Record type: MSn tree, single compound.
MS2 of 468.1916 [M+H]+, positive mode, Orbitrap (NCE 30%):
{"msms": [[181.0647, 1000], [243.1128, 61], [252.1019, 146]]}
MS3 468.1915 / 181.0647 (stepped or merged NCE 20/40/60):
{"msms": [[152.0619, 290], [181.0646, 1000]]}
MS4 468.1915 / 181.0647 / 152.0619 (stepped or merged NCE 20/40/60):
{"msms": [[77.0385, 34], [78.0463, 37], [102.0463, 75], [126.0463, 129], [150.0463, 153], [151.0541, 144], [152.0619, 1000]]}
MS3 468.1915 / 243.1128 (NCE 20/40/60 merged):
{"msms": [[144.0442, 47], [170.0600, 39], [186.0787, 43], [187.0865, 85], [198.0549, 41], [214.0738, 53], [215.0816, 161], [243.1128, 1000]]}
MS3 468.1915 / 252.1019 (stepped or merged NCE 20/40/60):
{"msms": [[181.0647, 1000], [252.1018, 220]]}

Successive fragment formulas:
C28H26N3O4+, minus C15H17N3O3 gives C13H9O+, minus CHO gives C12H8+
C28H26N3O4+, minus C14H11NO2 gives C14H15N2O2+
C28H26N3O4+, minus C12H12N2O2 gives C16H14NO2+
FORMULA	C28H25N3O4
SMILES	CCOc1ccc(-c2ccc(=O)n(CCNC(=O)C3c4ccccc4Oc4ccccc43)n2)cc1
